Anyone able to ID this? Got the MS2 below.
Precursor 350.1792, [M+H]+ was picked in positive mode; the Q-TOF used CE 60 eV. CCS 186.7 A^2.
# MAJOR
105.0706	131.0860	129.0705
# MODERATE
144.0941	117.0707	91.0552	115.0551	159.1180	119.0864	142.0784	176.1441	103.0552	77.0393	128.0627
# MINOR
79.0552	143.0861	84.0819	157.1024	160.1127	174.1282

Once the [M+H]+ adduct is accounted for, M = 350.1792 - 1.0073 = 349.1719 Da.
Taking C19H27NO3S from the 39 candidates at 10 ppm (+2.2 ppm error, RDBE 7).
MS2 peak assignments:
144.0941 C11H12+, loss of C8H16NO3S
131.0860 C10H11+, loss of C9H17NO3S
129.0705 C10H9+, loss of C9H19NO3S
117.0707 C9H9+, loss of C10H19NO3S
105.0706 C8H9+, loss of C11H19NO3S
Structural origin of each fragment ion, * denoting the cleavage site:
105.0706 *C(*)c1ccccc1C
Result: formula C19H27NO3S, SMILES Cc1ccccc1C1CCN(C(=O)CC2(CS(C)(=O)=O)CC2)CC1
